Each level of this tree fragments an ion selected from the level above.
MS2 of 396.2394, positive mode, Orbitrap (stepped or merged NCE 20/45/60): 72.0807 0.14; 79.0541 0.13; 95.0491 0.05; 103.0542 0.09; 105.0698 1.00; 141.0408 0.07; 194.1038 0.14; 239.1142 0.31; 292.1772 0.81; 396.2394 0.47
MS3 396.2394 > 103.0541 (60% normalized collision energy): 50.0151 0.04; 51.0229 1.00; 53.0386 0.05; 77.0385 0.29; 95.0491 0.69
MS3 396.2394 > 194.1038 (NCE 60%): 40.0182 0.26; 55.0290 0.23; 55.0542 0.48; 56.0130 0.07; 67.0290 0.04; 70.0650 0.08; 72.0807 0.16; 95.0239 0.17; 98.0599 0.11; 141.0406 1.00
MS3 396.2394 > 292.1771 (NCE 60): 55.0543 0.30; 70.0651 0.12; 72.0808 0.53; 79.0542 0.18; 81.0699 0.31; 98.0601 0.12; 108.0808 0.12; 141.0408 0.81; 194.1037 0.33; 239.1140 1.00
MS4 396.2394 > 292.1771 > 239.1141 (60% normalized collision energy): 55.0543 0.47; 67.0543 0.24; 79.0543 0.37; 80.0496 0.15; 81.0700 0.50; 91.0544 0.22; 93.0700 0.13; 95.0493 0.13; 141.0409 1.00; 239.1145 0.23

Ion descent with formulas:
C22H30N5O2+ -(C14H23N5O2)-> C8H7+
C22H30N5O2+ -(C14H18O)-> C8H12N5O+
C22H30N5O2+ -(C8H8)-> C14H22N5O2+
1. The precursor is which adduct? [M+H]+
2. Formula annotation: C22H29N5O2
3. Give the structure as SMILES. O=C(c1nnc(N2CCC3(CCOC3)C2)n1CCc1ccccc1)N1CCCC1
